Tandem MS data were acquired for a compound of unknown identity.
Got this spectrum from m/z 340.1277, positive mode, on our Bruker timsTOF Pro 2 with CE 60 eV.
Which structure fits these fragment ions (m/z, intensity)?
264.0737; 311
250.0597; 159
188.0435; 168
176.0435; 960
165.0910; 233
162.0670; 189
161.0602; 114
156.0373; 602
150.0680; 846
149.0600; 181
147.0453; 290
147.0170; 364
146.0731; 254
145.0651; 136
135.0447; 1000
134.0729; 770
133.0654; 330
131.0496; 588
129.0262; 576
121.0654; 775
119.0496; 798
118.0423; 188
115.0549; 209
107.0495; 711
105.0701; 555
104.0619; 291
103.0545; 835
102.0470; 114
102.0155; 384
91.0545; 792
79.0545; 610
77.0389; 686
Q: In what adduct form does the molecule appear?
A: [M+H]+
Q: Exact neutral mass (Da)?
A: 339.1195
Q: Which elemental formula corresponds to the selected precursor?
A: C16H17F3N3O2+
Q: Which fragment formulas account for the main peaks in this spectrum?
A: 135.0447 C8H7O2+, 119.0496 C8H7O+, 107.0495 C7H7O+, 103.0545 C8H7+, 91.0545 C7H7+
Q: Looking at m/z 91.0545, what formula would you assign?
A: C7H7+
Q: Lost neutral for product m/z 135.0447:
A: C8H10F3N3
Q: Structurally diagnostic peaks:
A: 107.0495 = hydroxybenzyl, 91.0545 = benzyl/tropylium, 77.0389 = phenyl
Q: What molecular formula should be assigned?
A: C16H16F3N3O2
Q: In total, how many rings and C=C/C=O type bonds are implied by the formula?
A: 9
Q: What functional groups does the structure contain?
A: methoxy, benzene ring, pyrimidine, trifluoromethyl
Q: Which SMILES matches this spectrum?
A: COc1cc2c(cc1OC)CN(c1nccc(C(F)(F)F)n1)CC2
